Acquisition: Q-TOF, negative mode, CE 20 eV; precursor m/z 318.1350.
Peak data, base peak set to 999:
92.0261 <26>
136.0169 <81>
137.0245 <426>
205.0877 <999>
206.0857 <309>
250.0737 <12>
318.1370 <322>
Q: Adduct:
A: [M-H]-
Q: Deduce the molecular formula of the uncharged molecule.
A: C17H21NO5
Q: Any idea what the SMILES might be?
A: CC(C)=CCOc1cccc(C(=O)N2CCOCC2C(=O)O)c1
Q: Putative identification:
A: 4-{3-[(3-methylbut-2-en-1-yl)oxy]benzoyl}morpholine-3-carboxylic acid
